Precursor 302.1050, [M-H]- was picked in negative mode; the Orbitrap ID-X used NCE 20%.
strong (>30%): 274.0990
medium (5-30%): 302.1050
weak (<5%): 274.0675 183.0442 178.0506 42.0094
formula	C17H13N5O
groups	benzene ring, pyridine
smiles	c12ccccc1c(=O)c(-c1nnnn1-c1ccc(C)cc1)c[nH]2
